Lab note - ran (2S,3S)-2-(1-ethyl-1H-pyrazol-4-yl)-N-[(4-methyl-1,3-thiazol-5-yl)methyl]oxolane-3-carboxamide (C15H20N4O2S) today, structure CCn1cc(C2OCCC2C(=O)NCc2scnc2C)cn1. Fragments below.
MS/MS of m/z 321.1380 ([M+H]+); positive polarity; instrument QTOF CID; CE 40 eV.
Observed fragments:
s [> 30 %]: 112.022, 155.028 | m [5–30 %]: 85.011, 114.018, 149.108, 167.118 | w [≤ 5 %]: 69.034, 94.065, 100.022, 109.076, 121.076, 137.107, 321.139
CCS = 175.3
